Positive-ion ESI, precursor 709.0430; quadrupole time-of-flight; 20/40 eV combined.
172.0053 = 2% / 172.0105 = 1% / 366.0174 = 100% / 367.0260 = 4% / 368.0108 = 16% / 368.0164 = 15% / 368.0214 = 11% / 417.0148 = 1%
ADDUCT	[2M+Na]+
NEUTRAL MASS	343.0281
FORMULA	C14H14ClNO5S
PRECURSOR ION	C28H28Cl2N2NaO10S2+
FRAGMENTS	366.0174 C14H14ClNNaO5S+
SMILES	COc1cc(S(=O)(=O)Nc2cccc(O)c2)c(OC)cc1Cl
